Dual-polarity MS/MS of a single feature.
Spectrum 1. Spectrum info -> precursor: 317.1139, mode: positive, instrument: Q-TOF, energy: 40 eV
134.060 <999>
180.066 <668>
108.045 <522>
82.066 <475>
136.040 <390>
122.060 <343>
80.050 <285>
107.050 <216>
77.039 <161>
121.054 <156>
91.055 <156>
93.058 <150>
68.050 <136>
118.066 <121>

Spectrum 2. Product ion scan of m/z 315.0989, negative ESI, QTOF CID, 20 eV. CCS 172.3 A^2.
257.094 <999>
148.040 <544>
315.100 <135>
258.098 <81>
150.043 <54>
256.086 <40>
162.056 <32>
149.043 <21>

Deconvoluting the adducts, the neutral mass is 316.1066 from 317.1139 as [M+H]+, 316.1062 from 315.0989 as [M-H]-.
- What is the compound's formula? C16H16N2O5
- Key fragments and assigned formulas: from the [M+H]+ precursor, 180.066 C9H10NO3+; 136.040 C7H6NO2+; 134.060 C8H8NO+; 108.045 C6H6NO+; 82.066 C5H8N+
- Known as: 2-[4-(3-cyclopropyl-1,2-oxazole-5-amido)-3-methylphenoxy]acetic acid
- Report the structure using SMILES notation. Cc1cc(OCC(=O)O)ccc1NC(=O)c1cc(C2CC2)no1
